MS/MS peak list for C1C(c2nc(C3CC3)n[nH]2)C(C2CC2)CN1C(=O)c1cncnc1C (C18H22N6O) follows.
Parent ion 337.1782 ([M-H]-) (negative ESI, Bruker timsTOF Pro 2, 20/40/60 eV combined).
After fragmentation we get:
Minor: 146.071 [C8H8N3-] / 217.146 [C12H17N4-] | Moderate: 106.041 [C5H4N3-] / 172.087 [C10H10N3-] | Major: 188.120 [C11H14N3-] / 337.178 [C18H21N6O-]
